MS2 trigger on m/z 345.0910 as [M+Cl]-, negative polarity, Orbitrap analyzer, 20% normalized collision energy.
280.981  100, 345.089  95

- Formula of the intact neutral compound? C12H18N6O2S
